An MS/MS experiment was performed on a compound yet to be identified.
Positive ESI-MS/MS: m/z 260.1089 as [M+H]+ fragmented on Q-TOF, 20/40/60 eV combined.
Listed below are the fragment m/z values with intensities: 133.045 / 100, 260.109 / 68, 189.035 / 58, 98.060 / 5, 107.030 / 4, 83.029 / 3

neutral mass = 259.1009
precursor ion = C15H15FNO2+
fragments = 189.035 C11H6FO2+, 133.045 C9H6F+, 98.060 C5H8NO+
neutral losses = C4H9N (pyrrolidine) to 189.035
formula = C15H14FNO2
rdbe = 9
groups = amide, benzene ring, pyrrolidine, furan, aryl fluoride
smiles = c1(-c2ccccc2F)ccc(C(=O)N2CCCC2)o1
